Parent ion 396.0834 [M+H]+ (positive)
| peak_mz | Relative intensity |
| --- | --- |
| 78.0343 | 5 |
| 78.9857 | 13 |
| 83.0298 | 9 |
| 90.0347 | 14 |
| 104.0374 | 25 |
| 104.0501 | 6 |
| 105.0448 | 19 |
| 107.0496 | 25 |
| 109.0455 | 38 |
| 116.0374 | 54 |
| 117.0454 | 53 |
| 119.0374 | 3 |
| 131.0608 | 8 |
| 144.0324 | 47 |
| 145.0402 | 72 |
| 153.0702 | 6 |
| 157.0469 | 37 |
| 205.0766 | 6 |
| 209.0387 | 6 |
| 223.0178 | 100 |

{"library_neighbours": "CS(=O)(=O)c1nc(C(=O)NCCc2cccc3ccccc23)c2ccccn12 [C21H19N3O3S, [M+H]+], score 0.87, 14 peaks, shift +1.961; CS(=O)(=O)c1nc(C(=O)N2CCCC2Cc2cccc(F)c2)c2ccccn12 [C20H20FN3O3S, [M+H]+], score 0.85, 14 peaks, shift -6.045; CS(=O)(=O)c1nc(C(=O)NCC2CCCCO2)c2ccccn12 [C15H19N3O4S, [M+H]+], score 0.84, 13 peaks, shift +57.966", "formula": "C17H15F2N3O4S", "fragments": "157.0469 C8H7F2O+; 116.0374 C7H4N2+; 107.0496 C7H7O+", "smiles": "CS(=O)(=O)c1nc(C(=O)NCc2cccc(OC(F)F)c2)c2ccccn12", "instrument": "Bruker timsTOF Pro 2", "collision_energy": "60 eV", "ccs": "189.4"}
